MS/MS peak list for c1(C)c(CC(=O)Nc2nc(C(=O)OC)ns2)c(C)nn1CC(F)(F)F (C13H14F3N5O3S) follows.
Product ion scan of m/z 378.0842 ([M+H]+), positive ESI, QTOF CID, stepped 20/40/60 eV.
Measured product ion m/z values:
378.0849:45 C13H15F3N5O3S+
346.0589:4 C12H11F3N5O2S+
318.0640:10 C11H11F3N5OS+
246.0859:5
219.0748:80 C9H10F3N2O+
218.0908:4 C9H11F3N3+
191.0799:100 C8H10F3N2+
160.0184:13
150.0531:3
127.9920:14
124.0375:17
122.0843:3
108.0688:3
Collision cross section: 187.6
